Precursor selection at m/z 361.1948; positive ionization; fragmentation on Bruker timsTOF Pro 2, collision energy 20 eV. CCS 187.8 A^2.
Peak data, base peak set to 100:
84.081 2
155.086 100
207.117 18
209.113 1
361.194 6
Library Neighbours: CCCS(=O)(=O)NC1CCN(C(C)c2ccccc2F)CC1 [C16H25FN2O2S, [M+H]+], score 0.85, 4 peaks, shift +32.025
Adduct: [M+H]+
Formula: C20H28N2O2S
Groups: tertiary amine; sulfonamide; benzene ring; piperidine
Smiles: C(CC)S(=O)(=O)NC1CCN(C(C)c2ccc3ccccc3c2)CC1
